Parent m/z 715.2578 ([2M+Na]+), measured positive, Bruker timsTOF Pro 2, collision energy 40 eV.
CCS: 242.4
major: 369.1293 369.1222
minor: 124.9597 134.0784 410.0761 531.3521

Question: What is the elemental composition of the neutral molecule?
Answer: C18H22N2O3S
Question: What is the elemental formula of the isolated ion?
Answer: C36H44N4NaO6S2+
Question: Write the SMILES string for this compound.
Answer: c12ccc(S(=O)(=O)Nc3cc(CN(C)C)ccc3C)cc1CCO2
